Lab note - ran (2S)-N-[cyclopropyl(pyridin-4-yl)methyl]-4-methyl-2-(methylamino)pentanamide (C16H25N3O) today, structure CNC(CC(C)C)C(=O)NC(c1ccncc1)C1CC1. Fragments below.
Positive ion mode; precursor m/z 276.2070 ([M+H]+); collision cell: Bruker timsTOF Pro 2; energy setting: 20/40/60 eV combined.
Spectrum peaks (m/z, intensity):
77.0392 33 C6H5+
80.0501 93 C5H6N+
93.0580 26 C6H7N+
100.1126 999 C6H14N+
103.0548 70 C8H7+
115.0546 22 C9H7+
117.0577 200 C8H7N+
120.0814 29 C8H10N+
130.0656 539 C9H8N+
132.0800 290 C9H10N+
145.0767 45 C9H9N2+
147.0921 100 C9H11N2+
149.1077 294 C9H13N2+
173.0714 93 C10H9N2O+
177.1029 21 C10H13N2O+
202.1103 39 C12H14N2O+
231.1860 52
245.1653 226 C15H21N2O+
276.2077 277 C16H26N3O+
Ion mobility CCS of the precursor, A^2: 175.8
